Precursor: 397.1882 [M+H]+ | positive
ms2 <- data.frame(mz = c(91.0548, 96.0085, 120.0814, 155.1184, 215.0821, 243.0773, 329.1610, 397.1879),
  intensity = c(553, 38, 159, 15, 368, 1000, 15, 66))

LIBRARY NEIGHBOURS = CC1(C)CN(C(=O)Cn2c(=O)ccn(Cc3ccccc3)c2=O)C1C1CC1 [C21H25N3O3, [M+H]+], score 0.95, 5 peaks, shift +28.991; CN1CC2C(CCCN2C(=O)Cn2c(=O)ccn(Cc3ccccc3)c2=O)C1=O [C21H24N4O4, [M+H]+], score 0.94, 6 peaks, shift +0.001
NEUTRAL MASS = 396.1798
CANDIDATE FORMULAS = C11H28ClF3N8S (+2.8 ppm), C21H24N4O4 (+2.9 ppm), C19H21FN8O (-3.3 ppm); 97 CHNOPSFCl formulas within 10 ppm
FORMULA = C21H24N4O4
FRAGMENTS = 243.0773 C13H11N2O3+; 215.0821 C12H11N2O2+; 120.0814 C8H10N+; 96.0085 C4H2NO2+; 91.0548 C7H7+
SMILES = O=C(Cn1c(=O)ccn(Cc2ccccc2)c1=O)N1CCN(C(=O)C2CC2)CC1
INSTRUMENT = Bruker timsTOF Pro 2
COLLISION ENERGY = 20/40/60 eV combined
CCS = 191.7
